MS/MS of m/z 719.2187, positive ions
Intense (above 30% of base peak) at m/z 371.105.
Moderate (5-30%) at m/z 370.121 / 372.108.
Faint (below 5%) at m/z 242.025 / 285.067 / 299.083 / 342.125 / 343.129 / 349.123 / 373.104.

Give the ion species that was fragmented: [2M+Na]+
Deduce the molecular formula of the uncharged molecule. C17H20N2O4S
What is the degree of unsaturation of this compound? 9
Give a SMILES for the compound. Cc1ccc(C(=O)N2CCCC(NS(=O)(=O)c3ccccc3)C2)o1
Which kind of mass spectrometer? Bruker timsTOF Pro 2
Collision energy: 20/40/60 eV combined
CCS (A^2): 254.6
